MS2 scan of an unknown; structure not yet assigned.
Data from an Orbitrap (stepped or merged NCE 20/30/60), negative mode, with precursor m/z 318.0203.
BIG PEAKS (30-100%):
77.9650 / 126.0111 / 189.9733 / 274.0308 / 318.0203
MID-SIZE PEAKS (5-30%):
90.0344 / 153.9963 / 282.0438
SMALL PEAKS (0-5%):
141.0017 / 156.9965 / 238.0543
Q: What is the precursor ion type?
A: [M-H]-
Q: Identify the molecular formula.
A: C12H14ClNO5S
Q: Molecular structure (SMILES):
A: S(=O)(=O)(c1ccccc1Cl)N1CCCC(O)(C(=O)O)C1
